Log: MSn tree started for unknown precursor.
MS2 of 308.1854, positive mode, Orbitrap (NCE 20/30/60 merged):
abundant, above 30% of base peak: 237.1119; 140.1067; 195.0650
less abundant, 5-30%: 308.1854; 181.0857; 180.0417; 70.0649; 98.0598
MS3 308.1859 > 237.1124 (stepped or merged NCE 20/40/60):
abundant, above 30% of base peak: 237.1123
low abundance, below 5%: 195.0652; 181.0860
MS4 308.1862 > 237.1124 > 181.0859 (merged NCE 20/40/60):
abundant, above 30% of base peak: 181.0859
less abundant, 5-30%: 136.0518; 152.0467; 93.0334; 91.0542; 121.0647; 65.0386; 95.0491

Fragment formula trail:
C17H26NO4+ -(C4H9N)-> C13H17O4+ -(C3H4O)-> C10H13O3+
Adduct	[M+H]+
Formula	C17H25NO4
Name	Buflomedil
Smiles	COc1cc(OC)c(C(=O)CCCN2CCCC2)c(OC)c1
